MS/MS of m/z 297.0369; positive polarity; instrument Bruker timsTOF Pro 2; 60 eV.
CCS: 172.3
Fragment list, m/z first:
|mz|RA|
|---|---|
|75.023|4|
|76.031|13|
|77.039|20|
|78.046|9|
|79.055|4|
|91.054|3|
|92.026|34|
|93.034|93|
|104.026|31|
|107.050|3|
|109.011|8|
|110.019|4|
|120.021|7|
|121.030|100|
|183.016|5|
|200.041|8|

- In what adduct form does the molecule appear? [M+H]+
- Elemental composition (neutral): C12H12N2O3S2
- What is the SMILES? Cc1csc(NC(=O)c2ccc(S(C)(=O)=O)cc2)n1
